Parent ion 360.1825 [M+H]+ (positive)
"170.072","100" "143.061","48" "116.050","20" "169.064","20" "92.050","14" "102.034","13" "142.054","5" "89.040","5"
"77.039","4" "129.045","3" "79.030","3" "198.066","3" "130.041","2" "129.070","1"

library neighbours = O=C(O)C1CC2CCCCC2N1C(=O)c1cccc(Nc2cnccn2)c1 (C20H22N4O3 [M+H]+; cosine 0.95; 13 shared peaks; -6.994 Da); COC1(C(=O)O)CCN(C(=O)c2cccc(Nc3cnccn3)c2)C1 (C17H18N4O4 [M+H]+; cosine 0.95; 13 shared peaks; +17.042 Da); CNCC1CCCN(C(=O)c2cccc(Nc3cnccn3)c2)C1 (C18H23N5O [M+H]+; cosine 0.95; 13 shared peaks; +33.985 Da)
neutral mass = 359.1746
candidate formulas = C21H21N5O (+1.7 ppm), C9H24F2N9O2P (-1.8 ppm), C17H27ClFN3O2 (-6.6 ppm), C15H26ClN5O3 (+7.8 ppm); 50 CHNOPSFCl formulas within 10 ppm
formula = C21H21N5O
diagnostic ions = 77.039 = phenyl
smiles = NC1CN(C(=O)c2cccc(Nc3cnccn3)c2)CC1c1ccccc1
name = N-{3-[(3S,4R)-3-amino-4-phenylpyrrolidine-1-carbonyl]phenyl}pyrazin-2-amine
instrument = Bruker timsTOF Pro 2
collision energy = 60 eV
ccs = 189.6
